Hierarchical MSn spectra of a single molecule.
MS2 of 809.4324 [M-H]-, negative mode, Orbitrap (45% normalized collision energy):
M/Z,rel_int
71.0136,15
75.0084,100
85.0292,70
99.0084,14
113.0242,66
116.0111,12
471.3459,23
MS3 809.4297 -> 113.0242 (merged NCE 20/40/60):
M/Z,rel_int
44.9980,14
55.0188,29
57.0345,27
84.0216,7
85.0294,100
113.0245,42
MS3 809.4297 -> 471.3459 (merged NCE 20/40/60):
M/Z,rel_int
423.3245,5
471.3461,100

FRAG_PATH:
C42H65O15- -(C37H60O12)-> C5H5O3-
C42H65O15- -(C12H18O11)-> C30H47O4-
- Provide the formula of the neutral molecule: C42H66O15
- What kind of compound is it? Lipids and lipid-like molecules > Prenol lipids > Terpene glycosides
- Which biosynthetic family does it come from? Terpenoids > Triterpenoids
- Structure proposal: CC1(C)CCC2(C(=O)OC3OC(CO)C(O)C(O)C3O)CCC3(C)C(=CCC4C5(C)CC(O)C(OC6OC(C(=O)O)C(O)C(O)C6O)C(C)(C)C5CCC43C)C2C1
